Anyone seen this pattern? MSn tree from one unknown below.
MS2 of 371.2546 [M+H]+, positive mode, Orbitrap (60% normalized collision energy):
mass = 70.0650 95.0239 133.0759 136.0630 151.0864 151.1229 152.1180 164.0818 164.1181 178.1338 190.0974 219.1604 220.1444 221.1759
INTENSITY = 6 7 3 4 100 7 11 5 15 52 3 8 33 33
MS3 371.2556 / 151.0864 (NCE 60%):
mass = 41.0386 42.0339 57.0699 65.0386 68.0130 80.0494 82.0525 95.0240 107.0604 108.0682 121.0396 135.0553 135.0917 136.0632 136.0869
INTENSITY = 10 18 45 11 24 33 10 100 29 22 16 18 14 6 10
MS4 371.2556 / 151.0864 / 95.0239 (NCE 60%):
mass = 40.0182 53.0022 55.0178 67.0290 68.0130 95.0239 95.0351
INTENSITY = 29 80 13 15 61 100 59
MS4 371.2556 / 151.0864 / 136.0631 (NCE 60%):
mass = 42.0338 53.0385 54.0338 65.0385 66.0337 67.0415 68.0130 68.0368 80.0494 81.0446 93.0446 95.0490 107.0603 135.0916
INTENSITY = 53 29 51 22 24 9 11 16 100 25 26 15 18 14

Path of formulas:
C20H31N6O+, minus C12H20N4 gives C8H11N2O+, minus C4H8 gives C4H3N2O+
C20H31N6O+, minus C12H20N4 gives C8H11N2O+, minus CH3 gives C7H8N2O+
Q: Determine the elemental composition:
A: C20H30N6O
Q: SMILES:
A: Cc1cc(N2CCN(C(=O)c3cn[nH]c3C(C)(C)C)CC2)nc(C(C)C)n1
